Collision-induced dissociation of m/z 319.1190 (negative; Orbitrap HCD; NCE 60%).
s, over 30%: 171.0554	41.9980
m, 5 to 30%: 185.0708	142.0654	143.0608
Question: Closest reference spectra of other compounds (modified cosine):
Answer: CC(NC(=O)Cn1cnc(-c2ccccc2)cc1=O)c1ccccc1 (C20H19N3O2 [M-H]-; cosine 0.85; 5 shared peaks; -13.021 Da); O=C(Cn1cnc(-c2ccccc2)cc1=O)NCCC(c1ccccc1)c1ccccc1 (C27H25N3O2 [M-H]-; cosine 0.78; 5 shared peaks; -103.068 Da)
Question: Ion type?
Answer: [M-H]-
Question: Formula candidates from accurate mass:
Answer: C18H16N4O2 (-3.3 ppm), C12H21ClN4O4 (+3.6 ppm), C11H21N4O5P (+4.1 ppm); 27 CHNOPSFCl formulas within 5 ppm
Question: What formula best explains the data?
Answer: C18H16N4O2
Question: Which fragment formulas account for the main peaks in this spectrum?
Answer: 185.0708 C11H9N2O-; 171.0554 C10H7N2O-; 143.0608 C9H7N2-; 41.9980 CNO-
Question: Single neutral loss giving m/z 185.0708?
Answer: C7H6N2O
Question: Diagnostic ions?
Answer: 41.9980 = cyanate
Question: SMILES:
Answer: Cc1cccnc1NC(=O)Cn1cnc(-c2ccccc2)cc1=O
